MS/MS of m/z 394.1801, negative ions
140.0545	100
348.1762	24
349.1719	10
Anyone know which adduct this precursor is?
[M+HCOO]-
Give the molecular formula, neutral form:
C18H27N3O2S
What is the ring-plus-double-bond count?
7
Candidate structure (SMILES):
CC(C)(C)c1csc(CNC(=O)C2CCCN(C(=O)C3CC3)C2)n1
What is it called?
N-[(4-tert-butyl-1,3-thiazol-2-yl)methyl]-1-cyclopropanecarbonylpiperidine-3-carboxamide
Instrument:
Bruker timsTOF Pro 2
Energy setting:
40 eV
CCS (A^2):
204.9
